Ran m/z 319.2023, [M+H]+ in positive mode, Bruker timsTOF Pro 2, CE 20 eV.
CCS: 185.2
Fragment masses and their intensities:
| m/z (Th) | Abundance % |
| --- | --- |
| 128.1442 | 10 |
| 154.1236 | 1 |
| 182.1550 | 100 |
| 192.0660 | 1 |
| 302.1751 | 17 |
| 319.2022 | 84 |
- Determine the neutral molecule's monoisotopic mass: 318.1943
- Which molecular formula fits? C18H26N2O3
- SMILES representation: CC1CCCC(C)N(C(=O)CCOc2ccc(C(N)=O)cc2)C1
